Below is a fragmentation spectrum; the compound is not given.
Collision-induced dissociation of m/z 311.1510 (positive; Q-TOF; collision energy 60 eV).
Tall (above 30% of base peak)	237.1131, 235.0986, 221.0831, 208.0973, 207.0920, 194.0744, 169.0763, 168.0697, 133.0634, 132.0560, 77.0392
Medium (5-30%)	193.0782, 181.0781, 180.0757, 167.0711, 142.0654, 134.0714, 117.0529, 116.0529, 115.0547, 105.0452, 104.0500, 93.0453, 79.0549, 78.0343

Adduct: [M+H]+
Fragments: 237.1131 C14H13N4+; 235.0986 C14H11N4+; 221.0831 C13H9N4+; 133.0634 C9H9O+; 132.0560 C7H6N3+; 115.0547 C9H7+; 104.0500 C7H6N+; 77.0392 C6H5+
Diagnostic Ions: 77.0392 = phenyl
Formula: C17H18N4O2
Rdbe: 11
Smiles: [nH]1nc2ncc(NC(=O)C(OCC)c3ccccc3)cc2c1C
